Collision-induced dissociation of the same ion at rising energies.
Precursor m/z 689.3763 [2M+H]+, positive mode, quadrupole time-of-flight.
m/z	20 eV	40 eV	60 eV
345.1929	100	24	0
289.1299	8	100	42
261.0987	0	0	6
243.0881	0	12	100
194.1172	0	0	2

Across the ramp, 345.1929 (C18H25N4O3+) is the base peak at the low end and 243.0881 (C12H11N4O2+) at the high end.
{"fragments": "345.1929 C18H25N4O3+; 289.1299 C14H17N4O3+; 243.0881 C12H11N4O2+", "formula": "C18H24N4O3", "smiles": "c1ccc(N(CC)C(=O)c2ncn(C(C)(C)C)n2)cc1C(=O)OCC", "name": "ethyl 3-(N-ethyl-1-tert-butyl-1H-1,2,4-triazole-3-amido)benzoate"}
